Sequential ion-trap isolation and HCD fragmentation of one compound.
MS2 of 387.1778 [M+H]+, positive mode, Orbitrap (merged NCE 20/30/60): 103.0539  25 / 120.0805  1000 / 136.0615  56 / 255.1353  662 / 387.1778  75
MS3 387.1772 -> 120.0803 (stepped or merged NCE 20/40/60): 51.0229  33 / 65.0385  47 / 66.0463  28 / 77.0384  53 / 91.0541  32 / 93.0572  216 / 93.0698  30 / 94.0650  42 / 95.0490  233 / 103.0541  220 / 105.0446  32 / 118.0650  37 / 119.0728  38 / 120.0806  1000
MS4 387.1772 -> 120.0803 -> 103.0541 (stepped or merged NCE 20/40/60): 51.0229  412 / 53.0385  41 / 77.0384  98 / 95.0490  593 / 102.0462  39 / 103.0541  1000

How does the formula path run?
C18H23N6O4+ -(C10H13N5O4)-> C8H10N+ -(H3N)-> C8H7+
Elemental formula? C18H22N6O4
Can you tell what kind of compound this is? Nucleosides, nucleotides, and analogues / Purine nucleosides
What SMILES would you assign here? Nc1ccc(CCNc2ncnc3c2ncn3C2OC(CO)C(O)C2O)cc1
Which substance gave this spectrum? APNEA
